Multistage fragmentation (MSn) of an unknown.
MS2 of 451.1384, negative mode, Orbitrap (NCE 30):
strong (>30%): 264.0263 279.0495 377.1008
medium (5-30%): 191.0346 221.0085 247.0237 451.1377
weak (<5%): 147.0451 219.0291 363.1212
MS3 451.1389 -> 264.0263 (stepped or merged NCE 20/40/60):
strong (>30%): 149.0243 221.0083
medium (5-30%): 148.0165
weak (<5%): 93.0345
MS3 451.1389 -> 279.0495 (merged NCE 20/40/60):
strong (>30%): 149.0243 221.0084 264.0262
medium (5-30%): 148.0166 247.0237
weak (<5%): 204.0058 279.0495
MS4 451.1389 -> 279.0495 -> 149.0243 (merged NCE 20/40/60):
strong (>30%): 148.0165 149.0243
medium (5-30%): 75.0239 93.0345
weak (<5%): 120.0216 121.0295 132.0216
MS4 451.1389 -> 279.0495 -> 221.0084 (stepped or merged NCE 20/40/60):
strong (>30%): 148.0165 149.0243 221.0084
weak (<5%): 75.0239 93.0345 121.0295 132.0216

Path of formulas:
C25H23O8- -(C13H15O)-> C12H8O7-
C25H23O8- -(C12H12O)-> C13H11O7- -(C5H6O4)-> C8H5O3-
C25H23O8- -(C12H12O)-> C13H11O7- -(C3H6O)-> C10H5O6-
adduct	[M-H]-
formula	C25H24O8
smiles	COC(=O)C1(Cc2ccc3c(c2)C=CC(C)(C)O3)OC(=O)C(OC)=C1c1ccc(O)c(O)c1
